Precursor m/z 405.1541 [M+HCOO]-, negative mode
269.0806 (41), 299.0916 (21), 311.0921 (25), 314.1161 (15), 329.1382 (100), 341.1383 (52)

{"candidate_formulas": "C20H24O6 (-3.9 ppm), C12H25FN2O9 (+4.1 ppm), C11H26FN4O6P (-4.2 ppm), C16H28N2O3S2 (+4.9 ppm); 37 CHNOPSFCl formulas within 5 ppm", "formula": "C20H24O6", "class": "Phenylpropanoids and polyketides > 2-arylbenzofuran flavonoids", "np_class": "Shikimates and Phenylpropanoids / Lignans / Neolignans", "smiles": "COc1cc(C2Oc3c(OC)cc(CCCO)cc3C2CO)ccc1O", "name": "Dihydrodehydrodiconiferyl alcohol", "instrument": "Orbitrap ID-X", "collision_energy": "stepped or merged NCE 15/20/60"}
